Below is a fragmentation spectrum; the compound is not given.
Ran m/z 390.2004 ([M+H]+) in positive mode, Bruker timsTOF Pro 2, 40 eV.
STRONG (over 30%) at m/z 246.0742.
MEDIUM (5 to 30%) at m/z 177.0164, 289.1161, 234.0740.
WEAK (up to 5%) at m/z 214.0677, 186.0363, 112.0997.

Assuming [M+H]+, what neutral mass results? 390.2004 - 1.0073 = 389.1931 Da.
A 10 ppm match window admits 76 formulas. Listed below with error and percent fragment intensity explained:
C13H32N3O8P +1.1 ppm, 100%
C18H26F3N3O3 +1.3 ppm, 100%
C16H23N9O3 +1.9 ppm, 100%
C12H28FN5O8 +2.4 ppm, 100%
The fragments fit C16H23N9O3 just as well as C18H26F3N3O3, but the true formula is C18H26F3N3O3 (+1.3 ppm, RDBE 6).
Reading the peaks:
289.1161 C13H16F3N2O2+, loss of C5H11NO
246.0742 C11H11F3NO2+, loss of C7H16N2O
234.0740 C10H11F3NO2+, loss of C8H16N2O
177.0164 C7H4F3O2+, loss of C11H23N3O
Portions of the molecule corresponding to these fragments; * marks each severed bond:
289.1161 *CN1CCCN(C(=O)c2cc(C)oc2C(F)(F)F)CC1
177.0164 *C(=O)c1cc(C)oc1C(F)(F)F
Best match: CCN(CC)C(=O)CN1CCCN(C(=O)c2cc(C)oc2C(F)(F)F)CC1 [C18H26F3N3O3]
